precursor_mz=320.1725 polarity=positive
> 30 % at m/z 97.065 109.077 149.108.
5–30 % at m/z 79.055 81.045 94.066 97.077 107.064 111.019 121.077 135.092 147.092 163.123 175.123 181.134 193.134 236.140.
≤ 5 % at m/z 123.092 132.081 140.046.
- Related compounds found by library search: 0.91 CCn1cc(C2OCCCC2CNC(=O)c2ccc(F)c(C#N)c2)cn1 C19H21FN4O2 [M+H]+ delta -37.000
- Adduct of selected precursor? [M+H]+
- Exact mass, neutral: 319.1644
- What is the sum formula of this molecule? C15H21N5O3
- Formula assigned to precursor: C15H22N5O3+
- Tentative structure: CCn1cc(C2OCCCC2CNC(=O)c2nonc2C)cn1
- Which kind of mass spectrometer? Bruker timsTOF Pro 2
- CE: 40 eV
- Collision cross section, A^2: 178.1
